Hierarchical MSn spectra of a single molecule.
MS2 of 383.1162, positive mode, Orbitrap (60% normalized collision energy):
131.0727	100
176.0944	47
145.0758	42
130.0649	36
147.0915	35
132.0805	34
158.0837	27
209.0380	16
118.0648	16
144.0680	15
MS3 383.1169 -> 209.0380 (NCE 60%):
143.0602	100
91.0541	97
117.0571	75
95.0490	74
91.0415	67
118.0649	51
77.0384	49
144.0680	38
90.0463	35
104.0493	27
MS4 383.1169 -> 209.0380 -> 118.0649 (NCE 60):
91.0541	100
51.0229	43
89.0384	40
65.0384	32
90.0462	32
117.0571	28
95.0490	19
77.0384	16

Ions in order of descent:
C19H19N4O3S+ -(C10H10N2O)-> C9H9N2O2S+ -(CHNO2S)-> C8H8N+
Q: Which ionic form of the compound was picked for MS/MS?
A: [M+H]+
Q: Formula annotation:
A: C19H18N4O3S
Q: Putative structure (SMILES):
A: O=C1CCCc2cc(NS(=O)(=O)c3cnn(-c4ccccc4)c3)ccc2N1
